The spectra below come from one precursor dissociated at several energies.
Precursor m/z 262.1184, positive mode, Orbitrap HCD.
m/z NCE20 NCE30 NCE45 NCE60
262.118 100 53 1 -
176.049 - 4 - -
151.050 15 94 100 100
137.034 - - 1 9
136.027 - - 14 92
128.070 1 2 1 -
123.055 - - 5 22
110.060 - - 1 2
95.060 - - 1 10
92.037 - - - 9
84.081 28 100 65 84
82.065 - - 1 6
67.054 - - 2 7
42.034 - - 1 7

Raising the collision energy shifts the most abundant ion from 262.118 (C13H16N3O3+) to 151.050 (C7H7N2O2+).
- So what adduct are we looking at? [M+H]+
- Exercise: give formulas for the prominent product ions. 151.050 C7H7N2O2+; 136.027 C6H4N2O2+; 123.055 C6H7N2O+; 95.060 C5H7N2+; 84.081 C5H10N+
- Assigned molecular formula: C13H15N3O3
- Canonical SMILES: N12CCCC1(C)C(=O)N(c1cccnc1OC)C2=O
